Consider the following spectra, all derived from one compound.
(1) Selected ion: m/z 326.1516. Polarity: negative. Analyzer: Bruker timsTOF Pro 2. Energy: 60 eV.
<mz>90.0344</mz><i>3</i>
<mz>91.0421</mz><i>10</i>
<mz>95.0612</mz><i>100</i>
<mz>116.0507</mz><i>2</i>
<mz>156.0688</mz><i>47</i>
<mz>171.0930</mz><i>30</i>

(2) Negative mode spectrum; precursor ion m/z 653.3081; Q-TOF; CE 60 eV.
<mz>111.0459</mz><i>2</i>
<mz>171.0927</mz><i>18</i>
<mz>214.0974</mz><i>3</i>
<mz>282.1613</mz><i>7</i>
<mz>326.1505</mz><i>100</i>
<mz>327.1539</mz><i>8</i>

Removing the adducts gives 327.1589 from 326.1516 as [M-H]-, 327.1577 from 653.3081 as [2M-H]-.
1. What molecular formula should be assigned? C18H21N3O3
2. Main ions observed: from the [M-H]- precursor, 171.0930 C11H11N2-, 95.0612 C5H7N2-, 90.0344 C6H4N-
3. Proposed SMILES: Cc1cc(C)n(-c2ccc(C(=O)NC3CCC(C(=O)O)C3)cc2)n1
4. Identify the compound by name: 3-[4-(3,5-dimethyl-1H-pyrazol-1-yl)benzamido]cyclopentane-1-carboxylic acid
